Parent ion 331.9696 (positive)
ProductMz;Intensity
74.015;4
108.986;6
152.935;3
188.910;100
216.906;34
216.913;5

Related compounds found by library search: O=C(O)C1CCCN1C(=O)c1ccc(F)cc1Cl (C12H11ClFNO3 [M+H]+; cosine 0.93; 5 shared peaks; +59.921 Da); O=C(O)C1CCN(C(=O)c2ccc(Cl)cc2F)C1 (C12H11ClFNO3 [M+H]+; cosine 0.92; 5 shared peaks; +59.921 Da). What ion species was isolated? [M+H]+. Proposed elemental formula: C12H11BrClNO3. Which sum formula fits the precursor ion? C12H12BrClNO3+. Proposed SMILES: O=C(O)C1CCCN1C(=O)c1cc(Br)ccc1Cl. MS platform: Bruker timsTOF Pro 2. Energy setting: 60 eV.
